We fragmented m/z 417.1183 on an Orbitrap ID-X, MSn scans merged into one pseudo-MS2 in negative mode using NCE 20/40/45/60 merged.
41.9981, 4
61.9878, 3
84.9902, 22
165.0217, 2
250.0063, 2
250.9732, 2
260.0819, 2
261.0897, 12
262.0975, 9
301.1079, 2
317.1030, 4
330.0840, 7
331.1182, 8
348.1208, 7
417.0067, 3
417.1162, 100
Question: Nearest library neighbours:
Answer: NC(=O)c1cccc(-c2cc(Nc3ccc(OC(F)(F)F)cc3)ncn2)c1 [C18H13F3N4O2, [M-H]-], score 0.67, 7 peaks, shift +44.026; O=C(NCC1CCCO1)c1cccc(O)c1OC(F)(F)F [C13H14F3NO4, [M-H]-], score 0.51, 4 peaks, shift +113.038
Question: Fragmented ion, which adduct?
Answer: [M-H]-
Question: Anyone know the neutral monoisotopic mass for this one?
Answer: 418.1253
Question: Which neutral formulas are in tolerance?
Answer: C20H17F3N4O3 (+0.7 ppm), C16H27N4O3PS2 (-1.5 ppm), C16H21F6N2O2P (+2.6 ppm), C9H20ClF5N8O3 (-2.7 ppm), C14H27FN2O7S2 (+2.9 ppm); 111 CHNOPSFCl formulas within 5 ppm
Question: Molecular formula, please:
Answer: C20H17F3N4O3
Question: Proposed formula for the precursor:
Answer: C20H16F3N4O3-
Question: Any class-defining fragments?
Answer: 41.9981 = cyanate
Question: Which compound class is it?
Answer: Pyrimidines and pyrimidine derivatives
Question: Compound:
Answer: GNF-5
Question: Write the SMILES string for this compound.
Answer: O=C(NCCO)c1cccc(-c2cc(Nc3ccc(OC(F)(F)F)cc3)ncn2)c1
